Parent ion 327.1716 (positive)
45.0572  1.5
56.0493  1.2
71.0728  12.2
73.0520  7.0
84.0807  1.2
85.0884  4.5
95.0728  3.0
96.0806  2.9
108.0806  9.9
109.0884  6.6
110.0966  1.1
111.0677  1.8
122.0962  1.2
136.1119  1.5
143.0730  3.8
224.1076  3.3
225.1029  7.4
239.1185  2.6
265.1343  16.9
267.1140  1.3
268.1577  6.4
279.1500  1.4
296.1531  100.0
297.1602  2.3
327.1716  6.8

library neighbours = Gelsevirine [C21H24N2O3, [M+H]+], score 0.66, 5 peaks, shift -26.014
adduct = [M+H]+
formula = C19H22N2O3
class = Organoheterocyclic compounds / Indoles and derivatives
smiles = CCC1=NC2CC3(C(=O)N(OC)c4ccccc43)C3CC1C2CO3
name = Humantenmine
main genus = Gelsemium
instrument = Orbitrap ID-X
collision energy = NCE 30
